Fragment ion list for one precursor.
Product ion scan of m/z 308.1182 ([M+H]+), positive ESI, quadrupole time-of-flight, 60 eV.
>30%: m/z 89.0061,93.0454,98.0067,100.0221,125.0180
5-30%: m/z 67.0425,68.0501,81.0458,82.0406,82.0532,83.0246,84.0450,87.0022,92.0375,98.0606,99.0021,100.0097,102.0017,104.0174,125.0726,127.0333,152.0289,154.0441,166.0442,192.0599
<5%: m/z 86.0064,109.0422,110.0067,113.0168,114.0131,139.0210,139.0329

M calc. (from [M+H]+): 308.1182 - 1.0073 = 307.1109 Da
Note: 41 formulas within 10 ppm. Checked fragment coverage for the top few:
C10H18FN5O3S -1.7 ppm, 95%
C13H17N5O2S +2.0 ppm, 100%
C11H22N3O3PS -3.3 ppm, 95%
C10H21N5O2S2 -8.9 ppm, 90%
Fragment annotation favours C13H17N5O2S, with a +2.0 ppm error and RDBE of 8.
Peak-by-peak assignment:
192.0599 C9H10N3S+, loss of C4H8N2O2
125.0180 C5H5N2S+, loss of C8H13N3O2
100.0097 C3H4N2S+, loss of C10H14N3O2
93.0454 C5H5N2+, loss of C8H13N3O2S
67.0425 C4H5N+, loss of C9H13N4O2S
Structure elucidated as COC1CC(c2nc(C)no2)N(c2nc(C3CC3)ns2)C1; its formula is C13H17N5O2S.
